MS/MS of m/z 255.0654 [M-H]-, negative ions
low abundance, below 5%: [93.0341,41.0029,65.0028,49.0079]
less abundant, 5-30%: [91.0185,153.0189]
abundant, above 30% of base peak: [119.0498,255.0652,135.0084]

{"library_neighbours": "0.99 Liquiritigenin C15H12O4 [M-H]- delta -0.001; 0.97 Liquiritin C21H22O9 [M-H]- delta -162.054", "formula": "C15H12O4", "rdbe": "10", "class": "Chalcones and dihydrochalcones", "np_class": "Shikimates and Phenylpropanoids; Flavonoids", "name": "isoliquiritigenin", "smiles": "c1cc(O)cc(O)c1C(=O)C=Cc1ccc(O)cc1", "main_family": "Fabaceae", "instrument": "Orbitrap ID-X", "collision_energy": "NCE 20/30/60 merged"}
